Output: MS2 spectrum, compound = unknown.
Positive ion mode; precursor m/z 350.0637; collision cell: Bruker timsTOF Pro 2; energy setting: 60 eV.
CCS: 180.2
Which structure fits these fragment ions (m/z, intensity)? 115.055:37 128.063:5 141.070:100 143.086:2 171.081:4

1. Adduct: [M+H]+
2. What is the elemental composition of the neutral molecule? C15H15N3O3S2
3. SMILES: COc1ccc2ccccc2c1CNc1ncc(S(N)(=O)=O)s1
